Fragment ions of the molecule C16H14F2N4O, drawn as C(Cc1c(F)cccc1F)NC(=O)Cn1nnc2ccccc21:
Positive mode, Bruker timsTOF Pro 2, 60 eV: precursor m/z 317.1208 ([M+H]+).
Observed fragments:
Peak m/z: 156.0624 148.0557 141.0515 140.0458 136.0562 135.0482 133.0451 129.0454 127.0357 121.0452 120.0555 115.0358 109.0451 101.0389 77.0384 75.0228
abundance: 5 4 70 4 14 7 9 8 36 68 8 4 25 100 8 15
Ion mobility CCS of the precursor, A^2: 170.9
